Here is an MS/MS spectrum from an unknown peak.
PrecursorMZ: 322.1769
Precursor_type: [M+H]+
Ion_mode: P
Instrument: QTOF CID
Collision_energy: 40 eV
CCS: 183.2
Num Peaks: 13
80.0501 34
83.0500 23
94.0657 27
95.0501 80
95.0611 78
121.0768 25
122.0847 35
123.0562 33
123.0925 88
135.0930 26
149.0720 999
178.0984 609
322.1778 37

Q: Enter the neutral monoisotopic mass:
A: 321.1689
Q: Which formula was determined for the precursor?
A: C16H24N3O4+
Q: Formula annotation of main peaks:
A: 178.0984 C9H12N3O+; 149.0720 C8H9N2O+; 123.0925 C7H11N2+; 95.0611 C5H7N2+; 95.0501 C6H7O+
Q: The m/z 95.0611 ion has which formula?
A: C5H7N2+
Q: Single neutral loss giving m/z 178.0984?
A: C7H12O3
Q: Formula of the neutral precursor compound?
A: C16H23N3O4
Q: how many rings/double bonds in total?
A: 7
Q: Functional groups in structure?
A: carboxylic acid; amide; pyrazole
Q: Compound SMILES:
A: OC(=O)C(CNC(=O)c1cc(C2CC2)n(C)n1)C1CCOCC1
Q: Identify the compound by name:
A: 3-[(5-cyclopropyl-1-methyl-1H-pyrazol-3-yl)formamido]-2-(oxan-4-yl)propanoic acid
